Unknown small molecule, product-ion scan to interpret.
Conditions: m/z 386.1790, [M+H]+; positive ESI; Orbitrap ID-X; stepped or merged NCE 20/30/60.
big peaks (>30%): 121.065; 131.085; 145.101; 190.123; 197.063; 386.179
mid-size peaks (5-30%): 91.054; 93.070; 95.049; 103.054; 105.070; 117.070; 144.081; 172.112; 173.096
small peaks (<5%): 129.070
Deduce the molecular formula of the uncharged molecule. C22H27NO3S
Structure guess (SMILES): CCS(=O)(=O)c1ccc(C(C)NC(=O)C2(c3cccc(C)c3)CCC2)cc1
